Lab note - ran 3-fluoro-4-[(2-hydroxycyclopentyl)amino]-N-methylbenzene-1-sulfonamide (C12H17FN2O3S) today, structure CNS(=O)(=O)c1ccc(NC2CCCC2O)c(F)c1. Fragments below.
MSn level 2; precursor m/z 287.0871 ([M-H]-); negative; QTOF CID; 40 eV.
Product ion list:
peaks = [
    (203.029, 941, "C7H8FN2O2S-"),
    (200.019, 333, "C8H7FNO2S-"),
    (189.078, 323),
    (186.002, 477),
    (173.084, 631, "C11H11NO-"),
    (172.995, 789, "C6H4FNO2S-"),
    (138.060, 441),
    (125.027, 519),
    (122.040, 242, "C7H5FN-"),
    (110.041, 1000, "C6H5FN-"),
    (109.033, 234),
    (93.997, 341, "CH4NO2S-")
]
